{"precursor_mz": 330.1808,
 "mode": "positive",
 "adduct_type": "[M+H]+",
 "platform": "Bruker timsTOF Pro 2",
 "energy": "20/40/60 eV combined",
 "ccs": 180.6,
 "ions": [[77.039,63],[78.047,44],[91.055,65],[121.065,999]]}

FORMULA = C18H23N3O3
FRAGMENTS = 121.065 C8H9O+, 91.055 C7H7+, 78.047 C6H6+, 77.039 C6H5+
SMILES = COc1ccc(COCC(=O)N2CCCC(c3ccn[nH]3)C2)cc1
